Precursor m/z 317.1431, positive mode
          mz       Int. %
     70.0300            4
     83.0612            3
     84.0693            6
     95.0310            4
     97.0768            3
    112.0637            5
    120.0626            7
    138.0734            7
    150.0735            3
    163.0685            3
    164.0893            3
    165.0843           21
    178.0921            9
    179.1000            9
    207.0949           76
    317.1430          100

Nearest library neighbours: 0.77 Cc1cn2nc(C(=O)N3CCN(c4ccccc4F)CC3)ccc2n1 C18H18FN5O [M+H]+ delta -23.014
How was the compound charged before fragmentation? [M+H]+
Determine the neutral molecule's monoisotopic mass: 316.1347
Which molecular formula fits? C13H18F2N4O3
Loss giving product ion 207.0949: C5H6N2O
Connectivity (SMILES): O=C(c1nc(C2CC2)no1)N1CCN(CC(F)(F)CO)CC1
Which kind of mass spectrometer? Bruker timsTOF Pro 2
Energy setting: 20/40/60 eV combined
